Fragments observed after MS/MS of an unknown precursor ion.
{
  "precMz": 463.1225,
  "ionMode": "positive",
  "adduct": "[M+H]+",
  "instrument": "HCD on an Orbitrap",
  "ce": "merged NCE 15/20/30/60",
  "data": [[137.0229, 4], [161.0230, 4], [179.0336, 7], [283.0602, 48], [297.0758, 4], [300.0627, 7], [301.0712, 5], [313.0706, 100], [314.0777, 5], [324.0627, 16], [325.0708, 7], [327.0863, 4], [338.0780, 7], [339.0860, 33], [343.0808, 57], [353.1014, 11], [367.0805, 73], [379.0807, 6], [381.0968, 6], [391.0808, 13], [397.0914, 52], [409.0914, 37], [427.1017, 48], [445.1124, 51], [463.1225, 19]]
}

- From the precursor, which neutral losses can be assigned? H2O (water) to 445.1124
- Formula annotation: C22H22O11
- Classify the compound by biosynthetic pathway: Shikimates and Phenylpropanoids > Flavonoids
- Give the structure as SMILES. c1c(OC)c(C2OC(CO)C(O)C(O)C2O)c(O)c2c(=O)cc(-c3ccc(O)c(O)c3)oc12
- Putative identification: Swertiajaponin
